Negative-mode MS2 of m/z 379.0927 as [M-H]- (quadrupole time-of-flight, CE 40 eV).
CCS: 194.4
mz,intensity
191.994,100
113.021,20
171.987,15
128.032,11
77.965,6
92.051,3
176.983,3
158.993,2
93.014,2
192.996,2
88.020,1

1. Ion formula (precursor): C18H17F2N2O3S-
2. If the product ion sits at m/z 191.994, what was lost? C12H13NO
3. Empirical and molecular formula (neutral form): C18H18F2N2O3S
4. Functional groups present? amide; sulfonamide; benzene ring; piperidine; aryl fluoride
5. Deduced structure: c1ccc(S(=O)(=O)N2CCC(C(=O)Nc3ccccc3)CC2)c(F)c1F
